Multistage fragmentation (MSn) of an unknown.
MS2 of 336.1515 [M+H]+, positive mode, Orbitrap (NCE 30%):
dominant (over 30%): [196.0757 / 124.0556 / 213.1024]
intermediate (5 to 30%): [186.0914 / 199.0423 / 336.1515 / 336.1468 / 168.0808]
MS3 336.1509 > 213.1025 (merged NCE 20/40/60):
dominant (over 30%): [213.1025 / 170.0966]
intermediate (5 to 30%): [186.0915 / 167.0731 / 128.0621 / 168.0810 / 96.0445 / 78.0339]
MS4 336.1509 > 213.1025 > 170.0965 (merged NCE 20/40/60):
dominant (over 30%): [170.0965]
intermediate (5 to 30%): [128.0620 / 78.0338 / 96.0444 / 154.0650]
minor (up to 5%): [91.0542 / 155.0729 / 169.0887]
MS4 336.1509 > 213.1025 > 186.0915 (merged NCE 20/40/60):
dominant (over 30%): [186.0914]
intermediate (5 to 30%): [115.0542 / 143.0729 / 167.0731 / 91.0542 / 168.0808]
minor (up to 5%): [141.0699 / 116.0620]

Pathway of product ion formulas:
C20H19FN3O+ -(C7H6FN)-> C13H13N2O+ -(CHNO)-> C12H12N+
C20H19FN3O+ -(C7H6FN)-> C13H13N2O+ -(CHN)-> C12H12NO+
1. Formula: C20H18FN3O
2. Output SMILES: Cc1cccc(-c2cncc(C(=O)NC(C)c3ncccc3F)c2)c1
